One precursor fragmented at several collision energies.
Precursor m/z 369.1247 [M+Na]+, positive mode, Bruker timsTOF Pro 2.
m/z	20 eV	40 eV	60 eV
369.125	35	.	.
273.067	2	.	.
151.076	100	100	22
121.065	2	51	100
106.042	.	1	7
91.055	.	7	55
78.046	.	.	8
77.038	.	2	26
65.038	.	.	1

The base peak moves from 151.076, C9H11O2+, at the lowest energy to 121.065, C8H9O+, at the highest.
Major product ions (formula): 151.076 C9H11O2+; 121.065 C8H9O+; 91.055 C7H7+; 77.038 C6H5+
MolecularFormula: C18H22N2O3S
Inferred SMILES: COc1ccc(CN(C(=O)CC2CCC2)c2nccs2)c(OC)c1
